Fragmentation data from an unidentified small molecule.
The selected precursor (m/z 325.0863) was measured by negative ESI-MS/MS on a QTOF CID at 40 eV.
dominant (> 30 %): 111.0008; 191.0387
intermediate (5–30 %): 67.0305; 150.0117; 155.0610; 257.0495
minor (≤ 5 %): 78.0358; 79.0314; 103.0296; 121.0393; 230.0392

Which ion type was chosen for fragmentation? [M-H]-. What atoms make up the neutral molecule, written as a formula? C17H15ClN4O. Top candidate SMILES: O=C(NCC(c1ccc(Cl)cc1)n1ccnc1)c1ccncc1.
